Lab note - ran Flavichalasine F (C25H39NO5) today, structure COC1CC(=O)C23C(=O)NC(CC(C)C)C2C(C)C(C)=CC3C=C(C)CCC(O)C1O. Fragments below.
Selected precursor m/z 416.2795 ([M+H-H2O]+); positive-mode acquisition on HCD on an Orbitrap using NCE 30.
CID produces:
{"masses": [206.118,138.091,166.086,96.044,314.176,161.132,209.133,366.244],
 "heights": [100,71,43,24,14,12,11,10],
 "assignment": ["","","","C5H6NO+","C19H24NO3+","","","C24H32NO2+"]}
